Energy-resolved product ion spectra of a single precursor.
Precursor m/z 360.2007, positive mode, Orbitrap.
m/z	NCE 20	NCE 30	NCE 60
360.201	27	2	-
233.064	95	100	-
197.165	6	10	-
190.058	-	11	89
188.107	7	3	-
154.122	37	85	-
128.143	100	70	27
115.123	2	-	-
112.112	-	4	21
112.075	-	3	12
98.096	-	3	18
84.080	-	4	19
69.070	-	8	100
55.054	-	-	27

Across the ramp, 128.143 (C8H18N+) is the base peak at the low end and 69.070 (C5H9+) at the high end.
{"adduct": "[M+H]+", "fragments": "233.064 C8H8F3N4O+, 190.058 C7H7F3N3+, 154.122 C9H16NO+, 128.143 C8H18N+, 112.112 C7H14N+, 112.075 C6H10NO+, 98.096 C6H12N+, 84.080 C5H10N+", "formula": "C16H24F3N5O", "smiles": "N1(C(=O)NCCNc2nccc(C(F)(F)F)n2)CCCC(C)(C)CC1"}
